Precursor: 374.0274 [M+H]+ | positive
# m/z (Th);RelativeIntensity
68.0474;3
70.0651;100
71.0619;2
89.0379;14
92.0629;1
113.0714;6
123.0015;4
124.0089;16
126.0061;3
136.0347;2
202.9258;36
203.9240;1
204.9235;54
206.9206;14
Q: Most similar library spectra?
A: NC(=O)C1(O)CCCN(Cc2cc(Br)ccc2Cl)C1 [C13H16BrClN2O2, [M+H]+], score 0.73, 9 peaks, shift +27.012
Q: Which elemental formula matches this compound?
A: C14H17BrClN3O2
Q: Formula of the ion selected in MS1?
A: C14H18BrClN3O2+
Q: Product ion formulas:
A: 202.9258 C7H5BrCl+, 124.0089 C7H5Cl+, 70.0651 C4H8N+
Q: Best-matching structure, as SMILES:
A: CN(Cc1cc(Br)ccc1Cl)C(=O)C1CCCN1C(N)=O
Q: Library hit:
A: (2S)-N2-[(5-bromo-2-chlorophenyl)methyl]-N2-methylpyrrolidine-1,2-dicarboxamide
Q: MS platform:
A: Bruker timsTOF Pro 2
Q: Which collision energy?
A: 60 eV
Q: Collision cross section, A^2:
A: 175.6
